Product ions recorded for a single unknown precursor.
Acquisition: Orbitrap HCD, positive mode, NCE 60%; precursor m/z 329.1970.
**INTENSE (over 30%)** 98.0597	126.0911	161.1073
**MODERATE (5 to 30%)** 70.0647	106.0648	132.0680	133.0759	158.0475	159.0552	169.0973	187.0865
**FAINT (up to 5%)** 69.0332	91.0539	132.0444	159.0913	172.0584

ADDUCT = [M+H]+
NEUTRAL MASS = 328.1899
FRAGMENTS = 161.1073 C10H13N2+, 126.0911 C7H12NO+, 98.0597 C5H8NO+
DIAGNOSTIC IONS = 70.0647 = pyrrolinium (proline/pyrrolidine immonium)
FORMULA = C18H24N4O2
RDBE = 9
SMILES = CCn1cc(NC(=O)NCCCN2CCCC2=O)c2ccccc21
